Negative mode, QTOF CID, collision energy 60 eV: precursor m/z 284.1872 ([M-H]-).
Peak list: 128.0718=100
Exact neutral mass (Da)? 285.1940
Can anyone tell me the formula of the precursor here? C15H26NO4-
What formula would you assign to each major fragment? 128.0718 C6H10NO2-
Which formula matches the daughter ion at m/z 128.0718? C6H10NO2-
Which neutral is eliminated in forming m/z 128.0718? C9H16O2
Assigned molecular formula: C15H27NO4
DBE: 3
Substructure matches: carboxylic acid; amide; alcohol; piperidine
Canonical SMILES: CCCC(O)(CCC)CC(=O)N1CCCCC1C(=O)O
Name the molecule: 1-(3-hydroxy-3-propylhexanoyl)piperidine-2-carboxylic acid
